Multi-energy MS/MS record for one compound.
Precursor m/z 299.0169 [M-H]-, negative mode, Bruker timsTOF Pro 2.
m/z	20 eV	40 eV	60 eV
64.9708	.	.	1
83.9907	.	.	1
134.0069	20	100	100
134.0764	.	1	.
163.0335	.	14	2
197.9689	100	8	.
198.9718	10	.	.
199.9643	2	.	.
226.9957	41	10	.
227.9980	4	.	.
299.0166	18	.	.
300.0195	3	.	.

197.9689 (C7H4NO2S2-) dominates at low energy and 134.0069 (C7H4NS-) at high energy.
Fragments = 226.9957 C8H7N2O2S2-; 197.9689 C7H4NO2S2-; 134.0069 C7H4NS-
Formula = C11H12N2O4S2
Smiles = CC(C(=O)O)N(C)S(=O)(=O)c1cnc2ccsc2c1
